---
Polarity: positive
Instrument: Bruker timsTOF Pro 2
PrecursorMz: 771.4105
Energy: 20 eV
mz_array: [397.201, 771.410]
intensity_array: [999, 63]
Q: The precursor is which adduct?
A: [2M+Na]+
Q: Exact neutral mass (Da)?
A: 374.2107
Q: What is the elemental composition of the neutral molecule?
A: C23H26N4O
Q: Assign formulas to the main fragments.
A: 397.201 C23H26N4NaO+
